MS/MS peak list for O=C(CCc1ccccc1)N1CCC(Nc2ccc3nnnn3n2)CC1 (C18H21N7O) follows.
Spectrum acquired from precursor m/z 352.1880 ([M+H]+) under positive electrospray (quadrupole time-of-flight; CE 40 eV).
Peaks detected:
large [30-100%]: 105.0704 [C8H9+]; 126.0920 [C7H12NO+]; 84.0811 [C5H10N+]. medium [5-30%]: 91.0547 [C7H7+]; 82.0654 [C5H8N+]; 175.0986; 163.0978; 80.0501 [C5H6N+]; 216.1392 [C14H18NO+]; 202.1233 [C13H16NO+]; 109.0767 [C6H9N2+]; 83.0614; 111.0671; 135.0667; 146.0724; 147.0665. small [0-5%]: 95.0609 [C5H7N2+]; 159.0798 [C11H11O+]; 121.0767 [C7H9N2+]; 112.0761 [C6H10NO+].
CCS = 179.9
